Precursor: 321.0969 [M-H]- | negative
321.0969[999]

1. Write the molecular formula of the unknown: C15H13F3N4O
2. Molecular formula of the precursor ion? C15H12F3N4O-
3. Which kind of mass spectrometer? Orbitrap ID-X
4. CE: NCE 20
